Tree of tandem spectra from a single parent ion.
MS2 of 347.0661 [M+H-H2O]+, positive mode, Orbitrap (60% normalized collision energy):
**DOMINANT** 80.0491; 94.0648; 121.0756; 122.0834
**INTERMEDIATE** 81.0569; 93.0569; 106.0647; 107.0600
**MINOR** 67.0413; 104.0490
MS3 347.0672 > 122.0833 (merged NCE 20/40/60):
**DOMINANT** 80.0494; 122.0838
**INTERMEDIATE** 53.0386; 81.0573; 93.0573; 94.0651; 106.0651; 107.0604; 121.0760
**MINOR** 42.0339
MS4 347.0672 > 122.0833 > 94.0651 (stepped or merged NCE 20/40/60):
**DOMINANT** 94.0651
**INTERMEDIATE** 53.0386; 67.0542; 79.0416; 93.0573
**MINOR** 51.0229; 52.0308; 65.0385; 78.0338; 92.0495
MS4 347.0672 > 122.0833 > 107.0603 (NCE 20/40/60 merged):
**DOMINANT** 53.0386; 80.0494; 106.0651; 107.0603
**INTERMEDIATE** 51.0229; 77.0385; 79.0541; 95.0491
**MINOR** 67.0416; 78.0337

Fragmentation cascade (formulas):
C14H14F3N2O3S+ -(C7H4F3O3S)-> C7H10N2+ -(CH2N)-> C6H8N+
C14H14F3N2O3S+ -(C7H4F3O3S)-> C7H10N2+ -(CH3)-> C6H7N2+
Formula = C14H15F3N2O4S
Smiles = Cn1cccc1C(O)CNS(=O)(=O)c1ccc(OC(F)(F)F)cc1
